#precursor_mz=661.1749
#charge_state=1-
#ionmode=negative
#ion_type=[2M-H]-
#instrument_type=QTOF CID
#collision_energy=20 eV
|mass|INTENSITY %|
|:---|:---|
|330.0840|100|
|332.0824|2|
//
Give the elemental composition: C14H21NO4S2
Note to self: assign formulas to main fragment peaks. 330.0840 C14H20NO4S2-
